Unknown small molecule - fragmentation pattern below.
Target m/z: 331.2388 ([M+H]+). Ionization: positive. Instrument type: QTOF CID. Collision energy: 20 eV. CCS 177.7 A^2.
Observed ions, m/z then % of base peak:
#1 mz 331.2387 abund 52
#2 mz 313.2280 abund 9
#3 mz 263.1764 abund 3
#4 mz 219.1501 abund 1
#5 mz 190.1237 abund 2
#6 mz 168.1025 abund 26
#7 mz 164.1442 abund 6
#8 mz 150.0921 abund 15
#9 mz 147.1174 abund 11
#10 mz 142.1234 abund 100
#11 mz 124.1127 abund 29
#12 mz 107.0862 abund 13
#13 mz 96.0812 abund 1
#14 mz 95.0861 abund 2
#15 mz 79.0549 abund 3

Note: [M+H]+ assumed; M = 331.2388 - 1.0073 = 330.2315 Da.
Mass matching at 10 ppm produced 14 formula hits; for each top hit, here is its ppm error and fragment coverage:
C17H31FN2O3 -1.1 ppm, 82%
C20H30N2O2 +2.4 ppm, 96%
C15H31ClN6 +5.0 ppm, 33%
C13H27FN8O +7.1 ppm, 86%
C17H34N2O2S -7.8 ppm, 82%
Chosen: C20H30N2O2. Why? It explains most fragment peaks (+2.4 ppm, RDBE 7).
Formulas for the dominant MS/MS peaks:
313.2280 C20H29N2O+, loss of water (H2O)
168.1025 C9H14NO2+, loss of C11H17N
164.1442 C11H18N+, loss of C9H13NO2
150.0921 C9H12NO+, loss of C11H19NO
147.1174 C11H15+, loss of C9H16N2O2
142.1234 C8H16NO+, loss of C12H15NO
124.1127 C8H14N+, loss of C12H17NO2
107.0862 C8H11+, loss of C12H20N2O2
Rough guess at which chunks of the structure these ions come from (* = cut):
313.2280 *C1CCN(C(=O)NCCc2c(C)cc(C)cc2C)C2(CCC2)C1
168.1025 *C(=O)N1CCC(O)CC12CCC2
164.1442 *NCCc1c(C)cc(C)cc1C
150.0921 *C(=O)N1CCC(*)CC12CCC2
Final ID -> Cc1cc(C)c(CCNC(=O)N2CCC(O)CC23CCC3)c(C)c1 | C20H30N2O2
Spatial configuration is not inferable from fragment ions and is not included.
